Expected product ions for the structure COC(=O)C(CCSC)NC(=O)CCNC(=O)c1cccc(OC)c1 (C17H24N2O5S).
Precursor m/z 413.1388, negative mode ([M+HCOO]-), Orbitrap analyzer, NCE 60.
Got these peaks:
• 41.9980	80
• 44.9976	73
• 46.9955	100
• 80.0498	8
• 102.0342	2
• 124.0394	12
• 150.0549	61
• 172.0424	4
• 184.0424	3
• 201.0657	2
